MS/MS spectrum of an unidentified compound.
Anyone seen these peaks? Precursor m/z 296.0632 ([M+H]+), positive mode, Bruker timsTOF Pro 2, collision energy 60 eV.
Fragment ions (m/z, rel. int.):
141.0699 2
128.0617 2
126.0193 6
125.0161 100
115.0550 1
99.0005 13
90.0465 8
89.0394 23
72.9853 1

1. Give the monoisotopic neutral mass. 295.0546
2. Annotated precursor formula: C13H15ClN3OS+
3. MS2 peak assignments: 125.0161 C5H5N2S+, 99.0005 C3H3N2S+, 89.0394 C7H5+
4. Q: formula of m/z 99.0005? C3H3N2S+
5. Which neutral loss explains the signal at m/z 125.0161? C8H10ClNO
6. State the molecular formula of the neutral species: C13H14ClN3OS
7. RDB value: 8
8. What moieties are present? amide; benzene ring; aryl chloride
9. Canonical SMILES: CCc1nnsc1C(=O)N(C)Cc1ccc(Cl)cc1
